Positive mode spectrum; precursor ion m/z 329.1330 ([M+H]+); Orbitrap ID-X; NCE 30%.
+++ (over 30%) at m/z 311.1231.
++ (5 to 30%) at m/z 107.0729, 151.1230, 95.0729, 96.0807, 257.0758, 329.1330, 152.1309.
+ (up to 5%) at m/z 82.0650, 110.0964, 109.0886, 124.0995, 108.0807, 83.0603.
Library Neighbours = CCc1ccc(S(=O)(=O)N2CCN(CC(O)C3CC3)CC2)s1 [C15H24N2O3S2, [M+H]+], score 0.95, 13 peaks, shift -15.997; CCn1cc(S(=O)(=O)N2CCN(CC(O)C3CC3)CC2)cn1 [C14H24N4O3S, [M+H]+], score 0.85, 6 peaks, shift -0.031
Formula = C15H21FN2O3S
Precursor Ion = C15H22FN2O3S+
Neutral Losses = H2O (water) to 311.1231
Groups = alcohol, tertiary amine, sulfonamide, benzene ring, piperazine, aryl fluoride
Smiles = c1ccc(S(=O)(=O)N2CCN(CC(O)C3CC3)CC2)cc1F
